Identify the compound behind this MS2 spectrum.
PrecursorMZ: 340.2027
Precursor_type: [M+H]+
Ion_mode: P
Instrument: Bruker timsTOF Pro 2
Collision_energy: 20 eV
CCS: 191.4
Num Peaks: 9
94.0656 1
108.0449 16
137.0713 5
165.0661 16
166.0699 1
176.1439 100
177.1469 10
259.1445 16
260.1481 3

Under [M+H]+, neutral M equals 340.2027 - 1.0073 = 339.1954 Da.
Got 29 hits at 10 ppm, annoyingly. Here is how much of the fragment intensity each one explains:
C20H25N3O2 +2.2 ppm, 98%
C15H26ClN7 +4.7 ppm, 92%
C17H29N3O2S -7.7 ppm, 91%
Going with C20H25N3O2 here - most fragments fit it, +2.2 ppm off, RDBE 10.
Fragment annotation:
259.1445 C15H19N2O2+, loss of C5H7N
176.1439 C12H18N+, loss of C8H8N2O2
165.0661 C8H9N2O2+, loss of C12H17N
137.0713 C7H9N2O+, loss of C13H17NO
108.0449 C6H6NO+, loss of C14H20N2O
The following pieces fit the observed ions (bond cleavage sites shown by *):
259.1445 *C(=O)NCC(=O)N1CCC(Cc2ccccc2)CC1
176.1439 *N1CCC(Cc2ccccc2)CC1
165.0661 *C(=O)CNC(=O)c1cccn1C
137.0713 *CNC(=O)c1cccn1C
The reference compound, Cn1cccc1C(=O)NCC(=O)N1CCC(Cc2ccccc2)CC1, has the formula C20H25N3O2.
